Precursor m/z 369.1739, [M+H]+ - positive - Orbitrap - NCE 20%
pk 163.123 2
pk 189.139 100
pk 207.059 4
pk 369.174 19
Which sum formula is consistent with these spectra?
C20H24N4OS
Which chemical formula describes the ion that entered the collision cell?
C20H25N4OS+
Fragmentation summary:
207.059 C10H11N2OS+; 189.139 C12H17N2+
Which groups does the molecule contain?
primary amine; tertiary amine; benzene ring; pyrrolidine; thiophene; pyrimidine
Annotated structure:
c1(C)sc2nc(C(C)N3CC(N)C(c4ccccc4)C3)[nH]c(=O)c2c1C
